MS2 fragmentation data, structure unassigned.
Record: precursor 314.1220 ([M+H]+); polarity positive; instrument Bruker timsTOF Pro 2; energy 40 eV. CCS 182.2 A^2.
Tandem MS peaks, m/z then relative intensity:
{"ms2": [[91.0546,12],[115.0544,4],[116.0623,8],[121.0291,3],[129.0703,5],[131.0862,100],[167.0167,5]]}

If [M+H]+ is correct, the neutral compound is 314.1220 - 1.0073 = 313.1147 Da.
Of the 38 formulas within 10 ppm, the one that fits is C18H19NO2S (+3.4 ppm, RDBE 10).
Assign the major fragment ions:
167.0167 C8H7O2S+, loss of C10H13N
131.0862 C10H11+, loss of C8H9NO2S
129.0703 C10H9+, loss of C8H11NO2S
116.0623 C9H8+, loss of C9H12NO2S
115.0544 C9H7+, loss of C9H13NO2S
91.0546 C7H7+, loss of C11H13NO2S; benzyl/tropylium
Here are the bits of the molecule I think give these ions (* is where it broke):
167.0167 *C(=O)c1ccc(S(C)=O)cc1
131.0862 *Cc1ccc2c(c1)CCC2
129.0703 *Cc1ccc2c(c1)CCC2
116.0623 *c1ccc2c(c1)CCC2
Record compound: N-[(2,3-dihydro-1H-inden-5-yl)methyl]-4-methanesulfinylbenzamide [C18H19NO2S] CS(=O)c1ccc(C(=O)NCc2ccc3c(c2)CCC3)cc1
